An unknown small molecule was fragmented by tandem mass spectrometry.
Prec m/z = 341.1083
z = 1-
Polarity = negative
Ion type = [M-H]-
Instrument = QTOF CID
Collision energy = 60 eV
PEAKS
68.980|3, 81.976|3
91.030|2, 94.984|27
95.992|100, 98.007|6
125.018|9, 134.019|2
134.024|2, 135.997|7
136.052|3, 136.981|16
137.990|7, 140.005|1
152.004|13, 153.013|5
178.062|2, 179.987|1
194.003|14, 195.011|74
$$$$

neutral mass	342.1150
precursor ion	C17H17N4O2S-
formula	C17H18N4O2S
rdbe	11
groups	aniline nitrogen; benzene ring; thiazole; pyrimidine
smiles	Cc1cccc(Cc2nc(-c3c(N)n(C)c(=O)n(C)c3=O)cs2)c1
